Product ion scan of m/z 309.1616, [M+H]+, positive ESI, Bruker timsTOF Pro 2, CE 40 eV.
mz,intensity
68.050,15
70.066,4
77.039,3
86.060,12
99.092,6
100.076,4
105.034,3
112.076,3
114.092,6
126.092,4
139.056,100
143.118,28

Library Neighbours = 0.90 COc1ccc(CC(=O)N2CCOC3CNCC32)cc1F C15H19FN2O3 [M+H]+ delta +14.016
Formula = C16H21FN2O3
Precursor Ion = C16H22FN2O3+
Fragments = 143.118 C7H15N2O+, 139.056 C8H8FO+, 114.092 C6H12NO+, 86.060 C4H8NO+, 68.050 C4H6N+
Smiles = COc1ccc(CC(=O)N2CC3OCCN(C)C3C2)cc1F
